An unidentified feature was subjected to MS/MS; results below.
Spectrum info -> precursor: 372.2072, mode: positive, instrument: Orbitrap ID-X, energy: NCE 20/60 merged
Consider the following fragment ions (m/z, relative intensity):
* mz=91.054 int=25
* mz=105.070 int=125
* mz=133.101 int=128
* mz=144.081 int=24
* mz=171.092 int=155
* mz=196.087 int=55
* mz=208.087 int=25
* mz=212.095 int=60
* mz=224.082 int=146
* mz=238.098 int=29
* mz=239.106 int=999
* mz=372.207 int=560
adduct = [M+H]+
formula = C24H25N3O
groups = methoxy, aniline nitrogen, benzene ring, imidazole
smiles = COc1ccc(-n2cnc3cc(NCc4ccc(C(C)C)cc4)ccc32)cc1
